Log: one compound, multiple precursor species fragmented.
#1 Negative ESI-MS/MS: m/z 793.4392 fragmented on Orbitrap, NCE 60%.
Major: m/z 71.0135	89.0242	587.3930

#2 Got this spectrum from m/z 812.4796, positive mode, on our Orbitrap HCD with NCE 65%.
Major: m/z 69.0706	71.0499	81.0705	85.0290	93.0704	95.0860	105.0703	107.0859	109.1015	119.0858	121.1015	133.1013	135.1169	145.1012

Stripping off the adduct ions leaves 794.4465 from 793.4392 as [M-H]-, 794.4458 from 812.4796 as [M+NH4]+.
Formula: C42H66O14
Fragments: from the [M+NH4]+ precursor, 121.1015 C9H13+; 119.0858 C9H11+; 107.0859 C8H11+; 95.0860 C7H11+; 93.0704 C7H9+
Np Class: Terpenoids > Triterpenoids
Name: Quinovic acid 3-O-(6-deoxy-beta-D-glucopyranoside) 28-O-beta-D-glucopyranosyl ester
Smiles: CC1CCC2(C(=O)OC3OC(CO)C(O)C(O)C3O)CCC3(C(=O)O)C(=CCC4C5(C)CCC(OC6OC(C)C(O)C(O)C6O)C(C)(C)C5CCC43C)C2C1C
Main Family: Rubiaceae
